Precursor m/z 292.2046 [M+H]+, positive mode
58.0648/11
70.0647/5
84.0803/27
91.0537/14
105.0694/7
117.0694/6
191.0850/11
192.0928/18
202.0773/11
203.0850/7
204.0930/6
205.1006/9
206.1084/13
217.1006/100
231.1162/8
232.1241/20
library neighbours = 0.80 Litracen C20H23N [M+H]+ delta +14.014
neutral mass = 291.1987
candidate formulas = C13H29N3O2S (-2.5 ppm), C11H23F2N7 (-3.4 ppm), C14H30NO3P (+3.4 ppm), C21H25N (-4.7 ppm); 5 CHNOPSFCl formulas within 5 ppm
formula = C21H25N
fragments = 232.1241 C18H16+, 217.1006 C17H13+, 84.0803 C5H10N+
smiles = CN(C)CCC=C1c2ccccc2C(C)(C)c2ccccc21
name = Melitracen
instrument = Orbitrap ID-X
collision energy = NCE 60%
